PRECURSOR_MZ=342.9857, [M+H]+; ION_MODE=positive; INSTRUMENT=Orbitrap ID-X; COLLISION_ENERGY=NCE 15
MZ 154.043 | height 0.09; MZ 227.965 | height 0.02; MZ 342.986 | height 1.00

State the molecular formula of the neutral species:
C11H11BrN4O2S
Top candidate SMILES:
s1c(C)nnc1N1CC(NC(=O)c2ccc(Br)o2)C1
